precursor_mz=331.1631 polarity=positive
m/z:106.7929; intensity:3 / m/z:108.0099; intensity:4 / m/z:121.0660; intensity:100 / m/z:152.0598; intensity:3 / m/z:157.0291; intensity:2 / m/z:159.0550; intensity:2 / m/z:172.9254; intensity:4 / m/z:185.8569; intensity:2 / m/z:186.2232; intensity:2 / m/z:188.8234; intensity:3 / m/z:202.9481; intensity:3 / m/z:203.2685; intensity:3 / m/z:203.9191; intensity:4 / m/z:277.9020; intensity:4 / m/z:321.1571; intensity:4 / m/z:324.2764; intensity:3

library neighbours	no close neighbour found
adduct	[M+H]+
neutral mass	330.1555
formula	C16H21F3N2O2
smiles	COc1ccc(CNC2CCC(C(F)(F)F)N(C(C)=O)C2)cc1
instrument	Bruker timsTOF Pro 2
collision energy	20 eV
ccs	242.4
